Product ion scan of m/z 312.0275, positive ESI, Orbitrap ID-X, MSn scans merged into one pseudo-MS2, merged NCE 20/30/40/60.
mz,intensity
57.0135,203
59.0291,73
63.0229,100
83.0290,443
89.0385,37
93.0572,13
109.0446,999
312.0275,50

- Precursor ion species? [M+H]+
- So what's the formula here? C12H10FN3O2S2
- What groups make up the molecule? carbamate; thioether; benzene ring; aryl fluoride
- What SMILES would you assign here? O=C1OCCN1c1nnc(SCc2ccc(F)cc2)s1
- Molecule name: 3-{5-[(4-fluorobenzyl)sulfanyl]-1,3,4-thiadiazol-2-yl}-1,3-oxazolidin-2-one
